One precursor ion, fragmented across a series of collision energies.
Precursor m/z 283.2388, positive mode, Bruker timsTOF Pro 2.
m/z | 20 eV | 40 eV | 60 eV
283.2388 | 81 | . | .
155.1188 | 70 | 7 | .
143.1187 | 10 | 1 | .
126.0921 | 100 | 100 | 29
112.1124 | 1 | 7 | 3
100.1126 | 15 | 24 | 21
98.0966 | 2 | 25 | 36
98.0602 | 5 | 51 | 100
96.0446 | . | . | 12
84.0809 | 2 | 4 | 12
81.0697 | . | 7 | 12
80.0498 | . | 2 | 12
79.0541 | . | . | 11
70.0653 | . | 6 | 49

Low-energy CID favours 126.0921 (C7H12NO+), whereas high-energy CID favours 98.0602 (C5H8NO+).
Adduct	[M+H]+
Fragments	155.1188 C8H15N2O+; 126.0921 C7H12NO+; 100.1126 C6H14N+; 98.0966 C6H12N+; 98.0602 C5H8NO+; 96.0446 C5H6NO+; 84.0809 C5H10N+; 81.0697 C6H9+
Formula	C16H30N2O2
Smiles	C=C(C)CN(CC)C(=O)NCC1CCOC1C(C)(C)C
Name	1-{[(2S,3R)-2-tert-butyloxolan-3-yl]methyl}-3-ethyl-3-(2-methylprop-2-en-1-yl)urea
